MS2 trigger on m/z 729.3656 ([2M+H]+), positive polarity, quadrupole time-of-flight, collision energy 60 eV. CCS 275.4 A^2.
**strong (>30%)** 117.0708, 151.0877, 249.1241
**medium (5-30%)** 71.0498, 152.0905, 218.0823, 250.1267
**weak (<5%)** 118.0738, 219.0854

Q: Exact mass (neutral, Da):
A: 364.1787
Q: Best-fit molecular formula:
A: C22H24N2O3
Q: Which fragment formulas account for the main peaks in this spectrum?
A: 249.1241 C13H17N2O3+; 151.0877 C8H11N2O+; 117.0708 C9H9+
Q: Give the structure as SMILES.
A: CN(C(=O)c1cccc(NC(=O)C2CCCO2)c1)C1CCc2ccccc21
